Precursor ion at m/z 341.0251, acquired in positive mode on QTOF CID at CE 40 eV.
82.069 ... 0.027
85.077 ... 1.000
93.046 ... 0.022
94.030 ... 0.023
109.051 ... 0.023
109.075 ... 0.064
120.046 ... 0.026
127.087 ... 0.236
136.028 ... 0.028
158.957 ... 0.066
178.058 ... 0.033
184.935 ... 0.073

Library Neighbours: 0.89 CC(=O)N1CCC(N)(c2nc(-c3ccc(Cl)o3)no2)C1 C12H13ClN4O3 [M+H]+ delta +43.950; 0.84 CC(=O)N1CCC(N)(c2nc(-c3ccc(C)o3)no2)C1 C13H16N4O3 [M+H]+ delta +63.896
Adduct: [M+H]+
Formula: C12H13BrN4O3
Precursor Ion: C12H14BrN4O3+
Fragments: 184.935 C5H2BrN2O+; 127.087 C6H11N2O+; 109.075 C6H9N2+; 85.077 C4H9N2+
Groups: amide; primary amine; pyrrolidine; furan; aryl bromide
Smiles: Brc1ccc(-c2noc(C3(N)CCN(C(C)=O)C3)n2)o1
Name: 1-{3-amino-3-[3-(5-bromofuran-2-yl)-1,2,4-oxadiazol-5-yl]pyrrolidin-1-yl}ethan-1-one
